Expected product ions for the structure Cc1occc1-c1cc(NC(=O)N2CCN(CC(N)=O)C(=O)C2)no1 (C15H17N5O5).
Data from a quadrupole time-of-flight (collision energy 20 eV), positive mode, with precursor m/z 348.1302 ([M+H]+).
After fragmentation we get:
+++ (> 30 %): 141.0671 [C6H9N2O2+], 156.0776 [C6H10N3O2+], 303.1097 [C14H15N4O4+], 331.1051 [C15H15N4O5+] | ++ (5–30 %): 83.0606 [C4H7N2+], 113.0713 [C5H9N2O+], 163.0498 [C8H7N2O2+], 185.0569, 191.0438, 192.0401 [C8H6N3O3+], 195.0837, 348.1292 [C15H18N5O5+]
CCS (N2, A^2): 249.7
